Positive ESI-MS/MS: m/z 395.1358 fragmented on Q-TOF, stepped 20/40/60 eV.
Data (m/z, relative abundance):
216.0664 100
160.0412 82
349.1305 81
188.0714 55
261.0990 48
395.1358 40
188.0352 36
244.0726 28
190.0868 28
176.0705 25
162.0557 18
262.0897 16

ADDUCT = [M+H]+
CANDIDATE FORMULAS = C20H18N4O5 (+2.0 ppm), C25H18N2O3 (-8.2 ppm), C19H23ClF4O2 (-9.5 ppm); 163 CHNOPSFCl formulas within 10 ppm
FORMULA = C20H18N4O5
FRAGMENTS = 349.1305 C19H17N4O3+, 261.0990 C12H13N4O3+, 244.0726 C12H10N3O3+, 162.0557 C9H8NO2+, 160.0412 C9H6NO2+
NEUTRAL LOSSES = CH2O2 (formic acid (or H2O + CO)) to 349.1305
SMILES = Cc1c(C(=O)NC(C(=O)O)c2ccccc2)nnn1-c1ccc2c(c1)OCCO2
